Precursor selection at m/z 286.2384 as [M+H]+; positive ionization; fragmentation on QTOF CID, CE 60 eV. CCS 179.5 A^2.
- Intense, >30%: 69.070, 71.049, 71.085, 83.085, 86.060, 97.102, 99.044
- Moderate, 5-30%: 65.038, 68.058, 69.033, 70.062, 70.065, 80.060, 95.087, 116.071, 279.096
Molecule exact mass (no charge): 285.2304
Report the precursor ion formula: C16H32NO3+
Annotate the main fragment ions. 99.044 C5H7O2+; 97.102 C7H13+; 95.087 C7H11+; 86.060 C4H8NO+; 83.085 C6H11+; 71.085 C5H11+; 71.049 C4H7O+; 69.070 C5H9+
Can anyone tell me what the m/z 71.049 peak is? C4H7O+
m/z 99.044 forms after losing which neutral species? C11H25NO
Anyone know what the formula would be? C16H31NO3
Anyone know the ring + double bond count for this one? 2
What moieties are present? amide, alcohol
Output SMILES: CCC(C)(C)C1CCC(NC(=O)C(C)(CO)CO)CC1
